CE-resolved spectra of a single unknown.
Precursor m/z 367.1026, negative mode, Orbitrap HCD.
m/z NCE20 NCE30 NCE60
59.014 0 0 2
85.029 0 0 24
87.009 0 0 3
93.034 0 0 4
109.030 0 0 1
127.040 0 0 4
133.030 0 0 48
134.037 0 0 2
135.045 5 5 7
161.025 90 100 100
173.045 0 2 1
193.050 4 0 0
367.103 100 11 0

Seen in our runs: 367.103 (C17H19O9-) tops the low-energy scan, 161.025 (C9H5O3-) tops the high-energy scan.
{"adduct": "[M-H]-", "fragments": "161.025 C9H5O3-; 133.030 C8H5O2-; 85.029 C4H5O2-", "formula": "C17H20O9", "np_class": "Shikimates and Phenylpropanoids > Phenylpropanoids (C6-C3)", "smiles": "C1C(O)C(O)C(OC(=O)C=Cc2ccc(O)c(O)c2)CC1(O)C(=O)OC", "reported_from": "Sinoadina racemosa, Chimarrhis turbinata, Centaurea bracteata, Viburnum dilatatum and 14 more"}
